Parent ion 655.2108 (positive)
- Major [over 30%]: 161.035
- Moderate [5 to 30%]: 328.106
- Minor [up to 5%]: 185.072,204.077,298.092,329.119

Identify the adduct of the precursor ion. [2M+H]+. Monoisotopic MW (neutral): 327.1019. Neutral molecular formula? C17H14FN3O3. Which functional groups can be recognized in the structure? amide, benzene ring, imidazole, aryl fluoride. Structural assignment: O=C(c1ccc2[nH]c(=O)[nH]c2c1)N1CCOc2cccc(F)c2C1. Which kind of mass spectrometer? Bruker timsTOF Pro 2. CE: 60 eV. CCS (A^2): 216.2.
